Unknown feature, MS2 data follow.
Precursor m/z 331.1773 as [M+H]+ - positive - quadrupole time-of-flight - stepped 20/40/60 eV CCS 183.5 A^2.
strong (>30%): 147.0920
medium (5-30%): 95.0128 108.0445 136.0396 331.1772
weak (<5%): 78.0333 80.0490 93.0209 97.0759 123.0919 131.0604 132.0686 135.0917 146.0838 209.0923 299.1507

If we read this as [M+H]+, the neutral should be 331.1773 - 1.0073 = 330.1700 Da.
39 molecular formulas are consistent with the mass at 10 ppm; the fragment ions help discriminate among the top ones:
C14H23FN4O4 -0.9 ppm, 94%
C15H27N2O4P -2.5 ppm, 94%
C17H22N4O3 +2.5 ppm, 98%
C10H19FN10O2 +7.2 ppm, 95%
Chosen: C17H22N4O3. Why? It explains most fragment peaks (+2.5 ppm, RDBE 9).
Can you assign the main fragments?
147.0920 C9H11N2+, loss of C8H12N2O3
136.0396 C7H6NO2+, loss of C10H17N3O
132.0686 C8H8N2+, loss of C9H15N2O3
108.0445 C6H6NO+, loss of C11H17N3O2
95.0128 C5H3O2+, loss of C12H20N4O
Rough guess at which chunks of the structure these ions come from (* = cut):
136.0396 *C(=O)c1ccc(OC)nc1
108.0445 *c1ccc(OC)nc1
Compound: COc1ccc(C(=O)N2CC(OC)CC2c2nc(C)c(C)[nH]2)cn1; Formula: C17H22N4O3
